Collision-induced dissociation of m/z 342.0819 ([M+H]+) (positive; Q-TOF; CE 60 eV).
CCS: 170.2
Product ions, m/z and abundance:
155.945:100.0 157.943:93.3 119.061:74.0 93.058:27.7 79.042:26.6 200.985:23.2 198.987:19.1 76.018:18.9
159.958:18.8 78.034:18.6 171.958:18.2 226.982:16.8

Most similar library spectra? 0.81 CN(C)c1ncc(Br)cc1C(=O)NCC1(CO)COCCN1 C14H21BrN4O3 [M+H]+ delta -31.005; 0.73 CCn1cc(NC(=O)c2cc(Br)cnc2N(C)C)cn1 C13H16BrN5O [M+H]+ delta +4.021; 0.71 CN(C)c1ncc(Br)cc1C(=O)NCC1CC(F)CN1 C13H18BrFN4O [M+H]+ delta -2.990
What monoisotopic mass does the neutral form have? 341.0739
Which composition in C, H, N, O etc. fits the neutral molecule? C14H20BrN3O2
Anyone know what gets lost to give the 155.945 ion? C9H18N2O2
What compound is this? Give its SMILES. CC1CN(C(=O)c2cc(Br)cnc2N(C)C)CCCO1
Name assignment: 5-bromo-N,N-dimethyl-3-(2-methyl-1,4-oxazepane-4-carbonyl)pyridin-2-amine
